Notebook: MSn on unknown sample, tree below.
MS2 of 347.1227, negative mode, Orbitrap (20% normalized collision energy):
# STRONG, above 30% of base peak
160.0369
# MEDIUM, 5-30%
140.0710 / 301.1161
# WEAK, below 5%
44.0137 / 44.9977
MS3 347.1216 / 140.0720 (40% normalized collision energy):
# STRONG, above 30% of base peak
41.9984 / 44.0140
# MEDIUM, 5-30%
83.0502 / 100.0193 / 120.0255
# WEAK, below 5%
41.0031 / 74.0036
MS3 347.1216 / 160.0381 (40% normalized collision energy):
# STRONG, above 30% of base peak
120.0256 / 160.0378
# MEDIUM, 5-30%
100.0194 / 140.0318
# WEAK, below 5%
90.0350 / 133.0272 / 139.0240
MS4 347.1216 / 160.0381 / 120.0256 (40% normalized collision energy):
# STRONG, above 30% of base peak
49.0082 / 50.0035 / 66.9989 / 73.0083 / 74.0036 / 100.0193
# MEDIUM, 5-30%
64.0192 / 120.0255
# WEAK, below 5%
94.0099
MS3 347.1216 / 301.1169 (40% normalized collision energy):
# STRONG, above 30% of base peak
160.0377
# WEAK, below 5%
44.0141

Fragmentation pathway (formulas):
C15H18F3N2O4-, minus C8H8F3NO2 gives C7H10NO2-
C15H18F3N2O4-, minus C8H13NO4 gives C7H5F3N-, minus F2H2 gives C7H3FN-
C15H18F3N2O4-, minus CH2O2 gives C14H16F3N2O2-
Q: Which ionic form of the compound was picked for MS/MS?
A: [M+HCOO]-
Q: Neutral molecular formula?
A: C14H17F3N2O2
Q: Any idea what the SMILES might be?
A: O=C(NCCC(O)C1CC1)Nc1cccc(C(F)(F)F)c1
